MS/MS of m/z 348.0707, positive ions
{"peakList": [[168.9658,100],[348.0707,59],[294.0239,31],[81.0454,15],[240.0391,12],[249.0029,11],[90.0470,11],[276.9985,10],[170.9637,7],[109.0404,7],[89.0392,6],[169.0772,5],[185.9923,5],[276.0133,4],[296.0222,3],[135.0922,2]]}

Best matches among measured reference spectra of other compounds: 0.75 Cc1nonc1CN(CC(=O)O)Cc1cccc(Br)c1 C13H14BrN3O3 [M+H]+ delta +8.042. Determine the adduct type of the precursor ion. [M+H]+. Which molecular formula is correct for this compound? C16H18BrN3O. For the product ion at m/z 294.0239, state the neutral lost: C4H6. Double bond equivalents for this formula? 9. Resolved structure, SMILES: O=C(Cc1ccn[nH]1)N(Cc1cccc(Br)c1)CC1CC1. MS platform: Bruker timsTOF Pro 2. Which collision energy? stepped 20/40/60 eV. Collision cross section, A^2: 175.1.
